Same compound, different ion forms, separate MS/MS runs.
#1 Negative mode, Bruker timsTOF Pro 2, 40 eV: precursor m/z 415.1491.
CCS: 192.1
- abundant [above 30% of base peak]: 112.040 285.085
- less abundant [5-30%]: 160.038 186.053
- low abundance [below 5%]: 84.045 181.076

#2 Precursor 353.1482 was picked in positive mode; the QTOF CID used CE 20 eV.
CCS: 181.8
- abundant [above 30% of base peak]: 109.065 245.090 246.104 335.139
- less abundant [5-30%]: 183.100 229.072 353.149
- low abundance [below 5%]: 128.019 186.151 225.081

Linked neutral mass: 370.1509 from 415.1491 as [M+HCOO]-; 370.1515 from 353.1482 as [M+H-H2O]+
Deduce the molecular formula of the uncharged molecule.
C18H21F3N2O3
Assign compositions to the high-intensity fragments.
from the [M+HCOO]- precursor, 285.085 C13H12F3N2O2-, 186.053 C9H7F3N-, 160.038 C7H5F3N-, 112.040 C5H6NO2-, 84.045 C4H6NO-
Structural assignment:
O=C(CC1(O)CCCC1)NC1CCN(c2ccccc2C(F)(F)F)C1=O
